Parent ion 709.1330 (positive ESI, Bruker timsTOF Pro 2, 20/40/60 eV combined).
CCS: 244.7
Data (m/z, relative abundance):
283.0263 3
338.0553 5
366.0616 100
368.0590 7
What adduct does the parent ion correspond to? [2M+Na]+. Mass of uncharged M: 343.0715. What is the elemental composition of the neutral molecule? C13H12F3N5OS. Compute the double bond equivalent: 9.
